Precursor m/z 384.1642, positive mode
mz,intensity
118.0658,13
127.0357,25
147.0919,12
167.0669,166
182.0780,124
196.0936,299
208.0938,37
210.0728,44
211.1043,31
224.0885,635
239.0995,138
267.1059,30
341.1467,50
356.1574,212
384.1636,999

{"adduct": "[M+H]+", "neutral_mass": "383.1558", "candidate_formulas": "C18H25NO8 (-2.9 ppm), C20H19F2N5O (+3.0 ppm), C14H22ClN9O2 (-4.1 ppm); 85 CHNOPSFCl formulas within 10 ppm", "formula": "C20H19F2N5O", "groups": "amide; benzene ring; pyrrolidine; aryl fluoride", "smiles": "Cc1ccc(-c2nnn(CC(=O)N3CCC(c4c(F)cccc4F)C3)n2)cc1", "name": "1-[3-(2,6-difluorophenyl)pyrrolidin-1-yl]-2-[5-(4-methylphenyl)-2H-1,2,3,4-tetrazol-2-yl]ethan-1-one", "instrument": "Bruker timsTOF Pro 2", "collision_energy": "20 eV", "ccs": "199.7"}
